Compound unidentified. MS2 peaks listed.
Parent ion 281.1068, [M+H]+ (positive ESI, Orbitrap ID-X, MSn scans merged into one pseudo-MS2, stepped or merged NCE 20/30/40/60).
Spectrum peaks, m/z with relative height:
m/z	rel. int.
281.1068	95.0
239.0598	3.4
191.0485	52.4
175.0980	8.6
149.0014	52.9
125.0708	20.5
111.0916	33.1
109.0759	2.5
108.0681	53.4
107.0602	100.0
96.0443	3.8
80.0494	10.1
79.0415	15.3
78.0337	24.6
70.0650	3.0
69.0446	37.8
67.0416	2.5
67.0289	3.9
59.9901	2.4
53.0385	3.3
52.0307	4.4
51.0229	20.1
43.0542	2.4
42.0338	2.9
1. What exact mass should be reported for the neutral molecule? 280.0994
2. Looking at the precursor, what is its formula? C12H17N4O2S+
3. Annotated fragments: 111.0916 C6H11N2+; 108.0681 C6H8N2+; 107.0602 C6H7N2+; 78.0337 C5H4N+; 69.0446 C3H5N2+
4. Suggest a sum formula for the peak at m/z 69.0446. C3H5N2+
5. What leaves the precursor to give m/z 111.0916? C6H6N2O2S
6. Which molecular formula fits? C12H16N4O2S
7. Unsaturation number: 7
8. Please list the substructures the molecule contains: sulfonamide, pyridine, imidazole
9. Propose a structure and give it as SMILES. CC(C)n1cnc(S(=O)(=O)N(C)c2cccnc2)c1
